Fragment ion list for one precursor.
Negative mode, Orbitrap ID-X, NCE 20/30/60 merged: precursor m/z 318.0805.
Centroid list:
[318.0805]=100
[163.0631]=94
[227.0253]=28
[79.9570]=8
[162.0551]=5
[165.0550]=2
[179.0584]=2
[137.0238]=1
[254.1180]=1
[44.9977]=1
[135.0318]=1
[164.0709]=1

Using [M-H]-, the arithmetic 318.0805 + 1.0073 gives 319.0878 Da for M.
31 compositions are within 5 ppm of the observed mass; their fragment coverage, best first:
C16H17NO4S -0.2 ppm, 100%
C10H18N5O3PS +3.1 ppm, 100%
C13H18FNO5S -3.7 ppm, 100%
C8H19ClFN5O3S -1.1 ppm, 99%
Result: C16H17NO4S (-0.2 ppm, RDBE 9). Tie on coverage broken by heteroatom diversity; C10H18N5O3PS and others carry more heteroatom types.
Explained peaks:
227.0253 C9H9NO4S-, loss of C7H7
163.0631 C9H9NO2-, loss of C7H7O2S
162.0551 C9H8NO2-, loss of C7H8O2S
79.9570 O3S-, loss of C16H16NO
Fragment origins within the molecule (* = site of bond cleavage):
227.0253 *S(=O)(=O)Nc1cccc(C(=O)OCC)c1
163.0631 *Nc1cccc(C(=O)OCC)c1
162.0551 *Nc1cccc(C(=O)OCC)c1
Verdict: c1ccc(CS(=O)(=O)Nc2cccc(C(=O)OCC)c2)cc1 (formula C16H17NO4S).
